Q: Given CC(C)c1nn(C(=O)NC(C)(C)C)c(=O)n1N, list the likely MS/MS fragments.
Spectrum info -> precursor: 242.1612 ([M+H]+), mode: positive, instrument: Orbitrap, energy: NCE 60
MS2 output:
strong (>30%): 143.092 [C5H11N4O+]
medium (5-30%): 41.038 [C3H5+] 43.029 43.054 [C3H7+] 55.054 [C4H7+] 70.065 [C4H8N+] 85.076 113.071
weak (<5%): 96.044 101.045 [C2H5N4O+] 128.069 [C4H8N4O+]
